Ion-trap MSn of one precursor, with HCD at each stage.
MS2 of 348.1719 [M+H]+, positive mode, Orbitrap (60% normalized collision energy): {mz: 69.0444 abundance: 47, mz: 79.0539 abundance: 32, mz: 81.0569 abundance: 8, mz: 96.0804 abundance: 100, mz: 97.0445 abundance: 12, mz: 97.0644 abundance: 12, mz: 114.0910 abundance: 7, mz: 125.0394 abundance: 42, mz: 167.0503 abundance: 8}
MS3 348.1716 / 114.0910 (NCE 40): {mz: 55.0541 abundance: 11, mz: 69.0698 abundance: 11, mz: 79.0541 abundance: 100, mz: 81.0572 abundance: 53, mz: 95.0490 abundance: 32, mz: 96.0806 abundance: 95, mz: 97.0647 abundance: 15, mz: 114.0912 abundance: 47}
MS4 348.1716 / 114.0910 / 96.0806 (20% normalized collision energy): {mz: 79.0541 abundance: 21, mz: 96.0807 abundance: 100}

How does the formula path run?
C18H23FN3O3+, minus C12H11FN2O2 gives C6H12NO+, minus H2O gives C6H10N+
Identify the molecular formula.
C18H22FN3O3
Common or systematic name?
rac-3-(2-fluorophenoxy)-N-[(1R,2R)-2-hydroxy-4-[(1H-imidazol-1-yl)methyl]cyclopentyl]propanamide
Give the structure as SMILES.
O=C(CCOc1ccccc1F)NC1CC(Cn2ccnc2)CC1O
